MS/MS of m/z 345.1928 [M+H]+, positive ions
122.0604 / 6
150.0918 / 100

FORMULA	C18H24N4O3
FRAGMENTS	150.0918 C9H12NO+; 122.0604 C7H8NO+
SMILES	CCn1c(C)cc(C(=O)N2CC3COCC3(c3nnc(C)o3)C2)c1C
INSTRUMENT	Bruker timsTOF Pro 2
COLLISION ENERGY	40 eV
CCS	181.4
